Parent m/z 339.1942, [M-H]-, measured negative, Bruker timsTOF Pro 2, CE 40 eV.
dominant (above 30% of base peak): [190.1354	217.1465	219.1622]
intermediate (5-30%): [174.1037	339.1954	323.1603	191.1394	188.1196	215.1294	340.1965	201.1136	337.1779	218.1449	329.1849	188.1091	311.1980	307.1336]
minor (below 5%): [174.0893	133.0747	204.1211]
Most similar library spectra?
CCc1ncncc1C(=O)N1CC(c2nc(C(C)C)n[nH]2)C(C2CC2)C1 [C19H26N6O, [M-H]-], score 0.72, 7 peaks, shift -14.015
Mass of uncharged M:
340.2012
Possible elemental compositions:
C18H24N6O (+0.9 ppm), C15H33FN2OS2 (-1.1 ppm), C18H32N2S2 (+2.3 ppm), C14H32N2O5S (-5.0 ppm); 34 CHNOPSFCl formulas within 10 ppm
Based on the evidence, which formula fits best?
C18H24N6O
Structure, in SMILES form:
Cc1ccc(C(=O)N2CC(c3nc(C(C)C)n[nH]3)C(C3CC3)C2)nn1
What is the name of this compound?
3-[(3R,4R)-3-cyclopropyl-4-[3-(propan-2-yl)-1H-1,2,4-triazol-5-yl]pyrrolidine-1-carbonyl]-6-methylpyridazine
